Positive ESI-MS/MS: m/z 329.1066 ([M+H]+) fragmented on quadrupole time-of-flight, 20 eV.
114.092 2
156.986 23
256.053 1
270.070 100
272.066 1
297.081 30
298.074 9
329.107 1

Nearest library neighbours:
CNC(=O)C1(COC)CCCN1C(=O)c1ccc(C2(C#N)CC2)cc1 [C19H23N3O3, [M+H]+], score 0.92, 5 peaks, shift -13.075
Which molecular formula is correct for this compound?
C15H18ClFN2O3
For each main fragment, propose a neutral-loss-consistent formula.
297.081 C14H15ClFN2O2+; 270.070 C13H14ClFNO2+; 156.986 C7H3ClFO+
Calculate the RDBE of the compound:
7
Anyone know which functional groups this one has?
amide; methoxy; benzene ring; pyrrolidine; aryl fluoride; aryl chloride
Structure, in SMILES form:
CNC(=O)C1(COC)CCCN1C(=O)c1ccc(F)cc1Cl
Proper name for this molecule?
1-(2-chloro-4-fluorobenzoyl)-2-(methoxymethyl)-N-methylpyrrolidine-2-carboxamide
